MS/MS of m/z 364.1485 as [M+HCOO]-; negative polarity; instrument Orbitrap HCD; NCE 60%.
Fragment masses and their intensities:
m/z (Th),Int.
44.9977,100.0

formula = C17H19F2N3O
groups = amide; benzene ring; imidazole
smiles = O=C(C1CCC(F)(F)CC1)N1CC(n2cnc3ccccc32)C1
